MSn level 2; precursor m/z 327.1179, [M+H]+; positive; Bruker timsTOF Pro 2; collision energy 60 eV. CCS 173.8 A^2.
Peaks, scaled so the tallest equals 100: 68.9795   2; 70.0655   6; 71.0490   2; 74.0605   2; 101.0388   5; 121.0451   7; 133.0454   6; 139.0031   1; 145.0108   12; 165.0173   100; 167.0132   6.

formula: C15H19FN2O3S
groups: alcohol; methoxy; urea; benzene ring; thiophene; aryl fluoride
smiles: COCCC(CO)NC(=O)NCc1cc2cc(F)ccc2s1
